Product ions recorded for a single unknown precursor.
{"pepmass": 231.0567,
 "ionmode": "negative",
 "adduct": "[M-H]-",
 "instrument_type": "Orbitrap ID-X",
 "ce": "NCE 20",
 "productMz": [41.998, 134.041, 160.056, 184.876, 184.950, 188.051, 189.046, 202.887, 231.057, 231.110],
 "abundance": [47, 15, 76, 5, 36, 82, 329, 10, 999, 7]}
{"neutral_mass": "232.0648", "diagnostic_ions": "41.998 = cyanate", "formula": "C12H9FN2O2", "smiles": "O=C1CC(c2c[nH]c3ccc(F)cc23)C(=O)N1"}
